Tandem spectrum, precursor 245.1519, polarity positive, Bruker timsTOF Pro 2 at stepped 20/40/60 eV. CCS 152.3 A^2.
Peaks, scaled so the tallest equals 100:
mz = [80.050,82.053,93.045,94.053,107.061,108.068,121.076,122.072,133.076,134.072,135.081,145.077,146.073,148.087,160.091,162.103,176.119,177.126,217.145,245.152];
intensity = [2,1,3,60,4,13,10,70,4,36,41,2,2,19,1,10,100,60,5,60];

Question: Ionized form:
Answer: [M+H]+
Question: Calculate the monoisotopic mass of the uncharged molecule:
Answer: 244.1436
Question: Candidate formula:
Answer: C12H16N6
Question: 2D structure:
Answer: Cc1cc(N2CCC(n3ccnn3)CC2)ncn1
Question: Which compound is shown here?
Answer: 4-methyl-6-[4-(1H-1,2,3-triazol-1-yl)piperidin-1-yl]pyrimidine
